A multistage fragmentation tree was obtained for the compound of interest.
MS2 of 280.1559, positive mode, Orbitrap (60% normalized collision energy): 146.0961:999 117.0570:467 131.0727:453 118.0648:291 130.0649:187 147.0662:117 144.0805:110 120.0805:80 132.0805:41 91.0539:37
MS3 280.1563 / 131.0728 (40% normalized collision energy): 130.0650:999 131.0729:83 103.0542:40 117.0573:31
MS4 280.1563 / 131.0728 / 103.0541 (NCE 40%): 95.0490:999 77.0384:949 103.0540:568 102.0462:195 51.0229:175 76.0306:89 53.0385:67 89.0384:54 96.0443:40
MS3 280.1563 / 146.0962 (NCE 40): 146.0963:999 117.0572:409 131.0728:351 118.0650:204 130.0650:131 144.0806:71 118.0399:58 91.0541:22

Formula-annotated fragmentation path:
C16H18N5+, minus C7H9N4 gives C9H9N+, minus CH2N gives C8H7+
C16H18N5+, minus C6H6N4 gives C10H12N+
{"adduct": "[M+H]+", "formula": "C16H17N5", "smiles": "c1ccc(C2CCN(c3ncnc4[nH]ccc34)CC2)nc1"}
